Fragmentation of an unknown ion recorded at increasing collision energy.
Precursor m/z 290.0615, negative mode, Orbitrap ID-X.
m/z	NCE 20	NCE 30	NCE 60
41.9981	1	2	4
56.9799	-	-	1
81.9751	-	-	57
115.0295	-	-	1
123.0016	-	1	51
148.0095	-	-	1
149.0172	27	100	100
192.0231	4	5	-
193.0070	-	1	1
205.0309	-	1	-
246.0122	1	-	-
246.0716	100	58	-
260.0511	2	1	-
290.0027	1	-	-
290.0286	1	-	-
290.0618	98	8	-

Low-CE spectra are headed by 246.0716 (C12H12N3OS-); high-CE spectra are headed by 149.0172 (C7H5N2S-).
Adduct	[M-H]-
Fragments	246.0716 C12H12N3OS-; 149.0172 C7H5N2S-
Formula	C13H13N3O3S
Smiles	Cc1nsc2ncc(C(=O)N3CCC(C(=O)O)C3)cc12
